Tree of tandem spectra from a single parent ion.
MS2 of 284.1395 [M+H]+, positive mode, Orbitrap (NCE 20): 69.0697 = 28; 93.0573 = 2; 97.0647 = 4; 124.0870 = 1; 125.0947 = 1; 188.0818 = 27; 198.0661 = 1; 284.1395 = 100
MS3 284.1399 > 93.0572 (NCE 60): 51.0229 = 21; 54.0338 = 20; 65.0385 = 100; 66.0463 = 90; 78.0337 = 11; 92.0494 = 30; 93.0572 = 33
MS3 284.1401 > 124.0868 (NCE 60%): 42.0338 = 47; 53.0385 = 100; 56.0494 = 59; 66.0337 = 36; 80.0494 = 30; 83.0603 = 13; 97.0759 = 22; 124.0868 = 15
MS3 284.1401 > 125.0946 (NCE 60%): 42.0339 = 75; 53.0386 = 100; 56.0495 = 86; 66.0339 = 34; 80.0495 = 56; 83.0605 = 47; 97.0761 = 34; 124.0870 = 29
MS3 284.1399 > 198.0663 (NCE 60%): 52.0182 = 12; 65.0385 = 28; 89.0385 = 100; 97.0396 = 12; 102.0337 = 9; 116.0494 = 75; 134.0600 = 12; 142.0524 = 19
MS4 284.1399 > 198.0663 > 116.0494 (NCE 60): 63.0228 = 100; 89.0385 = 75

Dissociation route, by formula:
C16H18N3O2+ -(C10H11N2O2)-> C6H7N+
C16H18N3O2+ -(C5H10O)-> C11H8N3O+ -(C3H2N2O)-> C8H6N+
Formula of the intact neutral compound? C16H17N3O2. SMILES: O=C(Nc1ccc(Oc2cnccn2)cc1)C1CCCC1.
